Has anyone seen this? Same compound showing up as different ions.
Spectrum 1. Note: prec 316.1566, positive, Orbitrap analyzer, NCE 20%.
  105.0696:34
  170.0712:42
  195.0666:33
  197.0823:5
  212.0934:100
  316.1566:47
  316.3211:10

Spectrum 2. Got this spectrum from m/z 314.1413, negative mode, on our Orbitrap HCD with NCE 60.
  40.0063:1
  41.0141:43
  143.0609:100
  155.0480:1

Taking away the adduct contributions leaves 315.1493 from 316.1566 as [M+H]+, 315.1486 from 314.1413 as [M-H]-.
State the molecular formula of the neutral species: C19H17N5. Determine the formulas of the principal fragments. from the [M-H]- precursor, 143.0609 C9H7N2-; 41.0141 CHN2-. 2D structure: CC(N=C(NC#N)Nc1cccc2ncccc12)c1ccccc1.
